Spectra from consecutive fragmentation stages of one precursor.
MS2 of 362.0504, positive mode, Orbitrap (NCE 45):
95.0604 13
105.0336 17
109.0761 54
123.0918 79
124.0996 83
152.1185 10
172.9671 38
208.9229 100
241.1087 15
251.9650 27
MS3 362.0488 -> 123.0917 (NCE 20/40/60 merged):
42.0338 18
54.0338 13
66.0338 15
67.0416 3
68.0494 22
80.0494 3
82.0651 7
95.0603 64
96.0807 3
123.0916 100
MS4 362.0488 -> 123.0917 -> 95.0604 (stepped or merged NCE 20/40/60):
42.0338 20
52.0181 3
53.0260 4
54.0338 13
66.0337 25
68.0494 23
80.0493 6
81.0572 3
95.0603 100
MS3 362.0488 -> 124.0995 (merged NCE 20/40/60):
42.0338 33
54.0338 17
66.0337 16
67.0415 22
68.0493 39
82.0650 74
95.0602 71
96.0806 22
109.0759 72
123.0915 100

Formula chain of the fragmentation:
C14H18Cl2N3O2S+ -(C7H7Cl2NO2S)-> C7H11N2+ -(C2H4)-> C5H7N2+
C14H18Cl2N3O2S+ -(C7H6Cl2NO2S)-> C7H12N2+
{"adduct": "[M+H]+", "formula": "C14H17Cl2N3O2S", "smiles": "CCn1ncc(CN(C)S(=O)(=O)c2cc(Cl)ccc2Cl)c1C"}
